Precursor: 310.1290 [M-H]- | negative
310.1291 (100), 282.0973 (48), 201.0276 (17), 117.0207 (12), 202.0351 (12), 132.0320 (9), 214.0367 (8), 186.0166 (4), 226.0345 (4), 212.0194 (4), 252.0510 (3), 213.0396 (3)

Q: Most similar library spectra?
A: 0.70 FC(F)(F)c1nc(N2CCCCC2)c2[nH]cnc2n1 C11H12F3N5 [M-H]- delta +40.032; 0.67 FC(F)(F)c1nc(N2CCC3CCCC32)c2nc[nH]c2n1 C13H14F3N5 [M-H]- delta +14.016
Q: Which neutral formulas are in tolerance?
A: C10H22ClN5O4 (+0.8 ppm), C9H22N5O5P (+1.4 ppm), C14H16F3N5 (+1.6 ppm); 26 CHNOPSFCl formulas within 10 ppm
Q: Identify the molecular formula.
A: C14H16F3N5
Q: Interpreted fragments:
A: 282.0973 C12H11F3N5-; 252.0510 C10H5F3N5-; 226.0345 C8H3F3N5-; 214.0367 C7H3F3N5-; 212.0194 C7HF3N5-; 202.0351 C6H3F3N5-; 132.0320 C5H2N5-; 117.0207 C5HN4-
Q: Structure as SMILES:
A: FC(F)(F)c1nc(N2CCCC2C2CCC2)c2nc[nH]c2n1
Q: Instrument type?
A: Bruker timsTOF Pro 2
Q: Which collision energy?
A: 20/40/60 eV combined
Q: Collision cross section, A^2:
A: 167.8
